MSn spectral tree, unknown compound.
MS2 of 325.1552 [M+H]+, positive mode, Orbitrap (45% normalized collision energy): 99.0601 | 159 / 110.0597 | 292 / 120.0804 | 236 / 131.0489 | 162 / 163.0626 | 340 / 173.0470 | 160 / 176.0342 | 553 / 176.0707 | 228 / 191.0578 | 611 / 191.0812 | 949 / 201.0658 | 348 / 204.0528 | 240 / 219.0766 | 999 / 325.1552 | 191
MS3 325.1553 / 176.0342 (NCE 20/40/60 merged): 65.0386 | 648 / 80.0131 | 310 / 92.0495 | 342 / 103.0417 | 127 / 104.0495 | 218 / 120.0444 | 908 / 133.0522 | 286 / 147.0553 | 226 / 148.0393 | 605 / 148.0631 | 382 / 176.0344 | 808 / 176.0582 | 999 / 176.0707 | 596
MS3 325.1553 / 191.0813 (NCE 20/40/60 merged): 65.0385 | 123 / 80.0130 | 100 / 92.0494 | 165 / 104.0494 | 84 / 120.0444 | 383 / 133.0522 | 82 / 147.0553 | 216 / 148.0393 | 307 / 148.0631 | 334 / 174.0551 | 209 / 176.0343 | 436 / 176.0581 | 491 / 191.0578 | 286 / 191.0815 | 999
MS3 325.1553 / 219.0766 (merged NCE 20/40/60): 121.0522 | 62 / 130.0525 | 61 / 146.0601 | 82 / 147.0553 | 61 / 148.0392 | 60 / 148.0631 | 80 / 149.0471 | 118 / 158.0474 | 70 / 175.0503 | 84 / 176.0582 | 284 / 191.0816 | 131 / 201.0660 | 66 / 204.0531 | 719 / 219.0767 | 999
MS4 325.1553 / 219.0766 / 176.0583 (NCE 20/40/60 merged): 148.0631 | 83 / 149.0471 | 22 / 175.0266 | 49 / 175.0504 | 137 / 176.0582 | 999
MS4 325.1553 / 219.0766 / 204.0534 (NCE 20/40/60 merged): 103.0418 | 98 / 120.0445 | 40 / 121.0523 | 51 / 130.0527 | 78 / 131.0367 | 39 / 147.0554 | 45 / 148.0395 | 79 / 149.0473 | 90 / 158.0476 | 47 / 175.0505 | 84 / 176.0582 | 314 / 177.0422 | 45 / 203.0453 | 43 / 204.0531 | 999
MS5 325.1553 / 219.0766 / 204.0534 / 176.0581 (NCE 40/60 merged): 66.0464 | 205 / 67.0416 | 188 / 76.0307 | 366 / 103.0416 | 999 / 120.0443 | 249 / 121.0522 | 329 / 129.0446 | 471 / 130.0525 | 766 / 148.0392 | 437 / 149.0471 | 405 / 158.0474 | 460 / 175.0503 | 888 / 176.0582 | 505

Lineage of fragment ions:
C19H21N2O3+, minus C10H15N gives C9H6NO3+
C19H21N2O3+, minus C9H10O gives C10H11N2O2+
C19H21N2O3+, minus C8H10 gives C11H11N2O3+, minus C2H3O gives C9H8N2O2+
C19H21N2O3+, minus C8H10 gives C11H11N2O3+, minus CH3 gives C10H8N2O3+, minus CO gives C9H8N2O2+
Candidate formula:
C19H20N2O3
Top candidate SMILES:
O(C)c1c(OC)ccc2c1C(C)=NC(Cc1ccccc1)C(=O)N2
